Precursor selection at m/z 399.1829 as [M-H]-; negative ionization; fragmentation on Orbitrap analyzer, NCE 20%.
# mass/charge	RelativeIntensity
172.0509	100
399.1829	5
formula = C24H24N4O2
fragments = 172.0509 C9H6N3O-
smiles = O=C(CCc1nc2ncccc2[nH]1)N(Cc1ccccc1)CC(O)c1ccccc1
